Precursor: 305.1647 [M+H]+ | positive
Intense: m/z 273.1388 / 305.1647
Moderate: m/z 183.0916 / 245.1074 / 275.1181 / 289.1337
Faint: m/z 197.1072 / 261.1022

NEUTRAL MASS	304.1576
CANDIDATE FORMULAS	C20H20N2O (-0.5 ppm), C12H24N4O3S (+1.7 ppm), C14H25ClF4 (-2.2 ppm); 11 CHNOPSFCl formulas within 5 ppm
FORMULA	C20H20N2O
FRAGMENTS	289.1337 C19H17N2O+, 273.1388 C19H17N2+, 245.1074 C17H13N2+
NEUTRAL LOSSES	CH4O (methanol) to 273.1388
SMILES	COc1ccccc1Nc1c2c(nc3ccccc13)CCCC2
NAME	N-(2-methoxyphenyl)-1,2,3,4-tetrahydroacridin-9-amine
INSTRUMENT	Orbitrap ID-X
COLLISION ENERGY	NCE 20/60 merged
